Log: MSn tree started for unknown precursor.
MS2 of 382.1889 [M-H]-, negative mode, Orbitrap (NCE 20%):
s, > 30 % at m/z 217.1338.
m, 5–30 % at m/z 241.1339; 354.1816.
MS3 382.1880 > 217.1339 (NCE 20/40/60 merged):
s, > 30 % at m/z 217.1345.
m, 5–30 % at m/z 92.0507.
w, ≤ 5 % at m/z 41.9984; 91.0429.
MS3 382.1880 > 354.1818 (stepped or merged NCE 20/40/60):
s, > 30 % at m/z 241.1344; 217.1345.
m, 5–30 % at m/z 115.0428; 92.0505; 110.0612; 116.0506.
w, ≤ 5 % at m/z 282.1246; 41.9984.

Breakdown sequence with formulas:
C20H24N5O3- -(C7H7N3O2)-> C13H17N2O-
C20H24N5O3- -(N2)-> C20H24N3O3-
Q: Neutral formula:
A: C20H25N5O3
Q: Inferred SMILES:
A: O=C(Nc1ccc(C(=O)N2CCCCCC2)cc1)c1cn(C2CCOC2)nn1
